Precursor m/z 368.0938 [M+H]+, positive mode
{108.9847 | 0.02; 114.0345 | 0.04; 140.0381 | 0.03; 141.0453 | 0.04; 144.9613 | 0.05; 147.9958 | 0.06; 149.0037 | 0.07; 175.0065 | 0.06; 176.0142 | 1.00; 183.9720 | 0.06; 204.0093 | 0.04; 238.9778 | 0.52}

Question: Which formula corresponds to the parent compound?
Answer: C17H19Cl2N3O2
Question: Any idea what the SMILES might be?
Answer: O=C(c1ccn(-c2ccc(Cl)c(Cl)c2)n1)N1CCC(COCC)C1
Question: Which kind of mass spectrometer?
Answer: Bruker timsTOF Pro 2
Question: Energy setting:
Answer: 60 eV
Question: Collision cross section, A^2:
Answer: 188.7
